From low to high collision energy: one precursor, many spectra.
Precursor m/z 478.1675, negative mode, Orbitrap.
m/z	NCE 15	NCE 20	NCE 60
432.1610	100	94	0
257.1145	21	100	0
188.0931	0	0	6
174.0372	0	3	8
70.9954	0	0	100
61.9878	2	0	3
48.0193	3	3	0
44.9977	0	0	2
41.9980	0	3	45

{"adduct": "[M+HCOO]-", "formula": "C22H23N7OS", "smiles": "Cc1cc(C)n(-c2cc(NCCNC(=O)c3sc(-c4ccccc4)nc3C)ncn2)n1"}
